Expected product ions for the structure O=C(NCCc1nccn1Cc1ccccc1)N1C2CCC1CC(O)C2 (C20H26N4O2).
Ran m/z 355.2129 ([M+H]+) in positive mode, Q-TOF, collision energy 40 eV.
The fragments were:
91.0553 | 100 [C7H7+] / 128.1082 | 9 [C7H14NO+] / 228.1136 | 96 [C13H14N3O+]
